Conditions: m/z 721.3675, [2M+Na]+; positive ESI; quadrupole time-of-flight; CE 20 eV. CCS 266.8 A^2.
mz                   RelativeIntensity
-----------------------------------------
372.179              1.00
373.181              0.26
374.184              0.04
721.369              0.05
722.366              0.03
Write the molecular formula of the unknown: C19H27NO5.
